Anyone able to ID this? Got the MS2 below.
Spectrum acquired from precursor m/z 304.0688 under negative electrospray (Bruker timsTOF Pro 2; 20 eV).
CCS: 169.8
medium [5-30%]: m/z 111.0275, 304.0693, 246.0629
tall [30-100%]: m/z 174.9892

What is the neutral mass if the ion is [M-H]-? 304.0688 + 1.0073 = 305.0761 Da.
53 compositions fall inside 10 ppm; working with C12H19NO4S2 (+1.7 ppm; RDBE 4).
Here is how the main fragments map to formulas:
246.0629 C10H16NO2S2-, loss of C2H2O2
174.9892 C6H7O2S2-, loss of C6H11NO2
111.0275 C6H7S-, loss of C6H11NO4S
Thus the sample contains 2-[N-(2-methylpropyl)-2,5-dimethylthiophene-3-sulfonamido]acetic acid (C12H19NO4S2), drawn as Cc1cc(S(=O)(=O)N(CC(=O)O)CC(C)C)c(C)s1.
